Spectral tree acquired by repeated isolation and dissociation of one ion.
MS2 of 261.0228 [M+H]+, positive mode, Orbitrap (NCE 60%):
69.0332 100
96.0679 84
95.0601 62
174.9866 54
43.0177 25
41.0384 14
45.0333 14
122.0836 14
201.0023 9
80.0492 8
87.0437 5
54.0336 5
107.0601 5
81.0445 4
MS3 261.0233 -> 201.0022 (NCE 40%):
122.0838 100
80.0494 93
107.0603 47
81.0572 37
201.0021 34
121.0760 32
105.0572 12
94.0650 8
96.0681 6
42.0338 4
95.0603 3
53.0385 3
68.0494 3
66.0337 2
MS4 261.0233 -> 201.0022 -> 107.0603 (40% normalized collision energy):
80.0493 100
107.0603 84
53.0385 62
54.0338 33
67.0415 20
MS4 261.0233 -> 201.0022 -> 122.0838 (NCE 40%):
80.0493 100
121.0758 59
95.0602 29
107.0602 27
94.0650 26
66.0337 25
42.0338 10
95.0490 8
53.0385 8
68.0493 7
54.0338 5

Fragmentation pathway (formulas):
C9H14BrN2O2+ -(C2H4O2)-> C7H10BrN2+ -(Br)-> C7H10N2+
{"formula": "C9H13BrN2O2", "smiles": "CC(CC(=O)O)n1nc(C)c(Br)c1C"}
